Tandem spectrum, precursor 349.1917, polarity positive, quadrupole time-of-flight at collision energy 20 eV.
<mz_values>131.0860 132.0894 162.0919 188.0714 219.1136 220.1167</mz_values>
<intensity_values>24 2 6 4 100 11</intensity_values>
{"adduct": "[M+H]+", "neutral_mass": "348.1838", "formula": "C22H24N2O2", "precursor_ion": "C22H25N2O2+", "fragments": "219.1136 C12H15N2O2+; 188.0714 C11H10NO2+; 162.0919 C10H12NO+; 131.0860 C10H11+", "smiles": "CC(=O)N1CCc2cc(C(=O)N(C)C3CCCc4ccccc43)ccc21"}
